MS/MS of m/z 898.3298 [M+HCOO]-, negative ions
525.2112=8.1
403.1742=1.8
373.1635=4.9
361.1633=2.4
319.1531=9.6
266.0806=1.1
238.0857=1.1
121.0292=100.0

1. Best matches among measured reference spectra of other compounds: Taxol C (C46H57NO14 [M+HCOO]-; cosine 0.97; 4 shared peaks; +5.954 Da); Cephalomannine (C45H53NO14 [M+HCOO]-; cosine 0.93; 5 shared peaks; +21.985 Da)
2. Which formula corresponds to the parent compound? C47H51NO14
3. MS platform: Orbitrap ID-X
4. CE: 20% (normalized)
